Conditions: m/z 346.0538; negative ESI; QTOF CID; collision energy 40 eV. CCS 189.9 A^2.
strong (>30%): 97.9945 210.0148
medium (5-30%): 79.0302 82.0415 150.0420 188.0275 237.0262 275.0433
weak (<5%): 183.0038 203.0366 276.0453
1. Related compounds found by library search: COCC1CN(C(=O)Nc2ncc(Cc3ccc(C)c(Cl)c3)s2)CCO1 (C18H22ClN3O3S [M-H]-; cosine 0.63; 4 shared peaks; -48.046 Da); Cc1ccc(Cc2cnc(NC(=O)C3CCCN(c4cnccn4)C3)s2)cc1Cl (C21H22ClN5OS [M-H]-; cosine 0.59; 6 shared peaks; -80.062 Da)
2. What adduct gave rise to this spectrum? [M-H]-
3. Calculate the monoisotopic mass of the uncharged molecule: 347.0608
4. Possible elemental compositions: C15H14ClN5OS (+0.9 ppm), C11H15FN5O3PS (-1.9 ppm), C10H14ClF4N5S (+4.7 ppm), C8H14F5NO8 (-8.3 ppm); 103 CHNOPSFCl formulas within 10 ppm
5. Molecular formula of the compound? C15H14ClN5OS
6. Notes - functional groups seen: amide; benzene ring; thiazole; aryl chloride
7. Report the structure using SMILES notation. Cc1cccc(Cc2cnc(NC(=O)c3n[nH]nc3C)s2)c1Cl
